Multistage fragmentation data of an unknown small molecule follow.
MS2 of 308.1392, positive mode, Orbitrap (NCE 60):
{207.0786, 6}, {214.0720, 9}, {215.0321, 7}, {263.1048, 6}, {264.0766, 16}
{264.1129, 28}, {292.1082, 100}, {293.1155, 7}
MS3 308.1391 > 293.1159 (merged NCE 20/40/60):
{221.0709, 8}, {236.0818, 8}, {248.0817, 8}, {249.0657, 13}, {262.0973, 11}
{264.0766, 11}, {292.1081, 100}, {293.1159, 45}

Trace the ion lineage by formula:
C18H18N3O2+ -(CH3)-> C17H15N3O2+
What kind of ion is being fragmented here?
[M+H]+
Elemental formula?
C18H17N3O2
Top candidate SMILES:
COc1ccc(C2=Nc3ccccc3N3CCN=C23)cc1OC
